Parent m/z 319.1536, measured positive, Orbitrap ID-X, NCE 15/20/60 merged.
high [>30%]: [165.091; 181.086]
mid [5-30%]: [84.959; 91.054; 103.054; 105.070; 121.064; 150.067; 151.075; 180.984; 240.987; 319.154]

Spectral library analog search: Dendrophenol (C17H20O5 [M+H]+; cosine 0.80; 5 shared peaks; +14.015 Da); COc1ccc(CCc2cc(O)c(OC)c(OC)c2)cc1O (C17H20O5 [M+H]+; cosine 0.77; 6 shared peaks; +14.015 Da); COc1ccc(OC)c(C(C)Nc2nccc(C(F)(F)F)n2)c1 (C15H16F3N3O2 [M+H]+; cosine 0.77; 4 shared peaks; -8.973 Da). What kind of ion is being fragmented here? [M+H]+. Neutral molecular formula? C18H22O5. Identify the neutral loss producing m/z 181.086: C8H10O2. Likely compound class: Phenylpropanoids and polyketides > Stilbenes. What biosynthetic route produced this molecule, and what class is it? Shikimates and Phenylpropanoids > Stilbenoids. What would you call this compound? Chrysotoxine. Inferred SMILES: COc1ccc(CCc2cc(OC)c(O)c(OC)c2)cc1OC. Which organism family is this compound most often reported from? Orchidaceae.
